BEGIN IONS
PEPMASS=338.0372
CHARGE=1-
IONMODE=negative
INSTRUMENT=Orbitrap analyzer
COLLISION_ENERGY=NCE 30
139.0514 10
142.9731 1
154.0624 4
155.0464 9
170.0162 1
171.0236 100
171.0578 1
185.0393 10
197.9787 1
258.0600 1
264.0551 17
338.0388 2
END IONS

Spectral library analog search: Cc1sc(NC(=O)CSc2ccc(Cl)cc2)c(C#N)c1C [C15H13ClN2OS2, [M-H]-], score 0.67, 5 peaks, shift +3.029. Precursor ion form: [M-H]-. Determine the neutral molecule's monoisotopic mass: 339.0444. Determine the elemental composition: C14H14ClN3O3S. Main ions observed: 185.0393 C7H9N2O2S-, 171.0236 C6H7N2O2S-, 139.0514 C6H7N2O2-. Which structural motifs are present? amide; thioether; benzene ring; pyrimidine; aryl chloride. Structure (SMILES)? Cn1c(SCC(=O)Nc2ccc(Cl)cc2)cc(=O)n(C)c1=O.
